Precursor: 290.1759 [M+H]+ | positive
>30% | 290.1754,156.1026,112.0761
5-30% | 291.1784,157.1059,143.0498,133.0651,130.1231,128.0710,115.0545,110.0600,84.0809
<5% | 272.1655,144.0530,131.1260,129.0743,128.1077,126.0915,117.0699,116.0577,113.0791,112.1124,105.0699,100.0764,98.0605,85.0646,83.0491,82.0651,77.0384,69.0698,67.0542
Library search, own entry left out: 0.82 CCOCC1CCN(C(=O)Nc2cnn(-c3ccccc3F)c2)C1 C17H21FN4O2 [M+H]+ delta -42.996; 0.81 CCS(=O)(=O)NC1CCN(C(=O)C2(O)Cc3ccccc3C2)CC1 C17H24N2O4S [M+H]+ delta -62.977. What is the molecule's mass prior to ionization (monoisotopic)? 289.1678. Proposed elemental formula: C17H23NO3. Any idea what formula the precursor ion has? C17H24NO3+. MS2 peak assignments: 156.1026 C8H14NO2+, 143.0498 C10H7O+, 133.0651 C9H9O+, 130.1231 C7H16NO+, 128.0710 C6H10NO2+, 115.0545 C9H7+, 112.0761 C6H10NO+, 84.0809 C5H10N+. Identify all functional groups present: amide, alcohol, benzene ring, pyrrolidine. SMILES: CCOCC1CCN(C(=O)C2(O)Cc3ccccc3C2)C1. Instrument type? Bruker timsTOF Pro 2. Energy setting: 20/40/60 eV combined. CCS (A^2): 166.2.
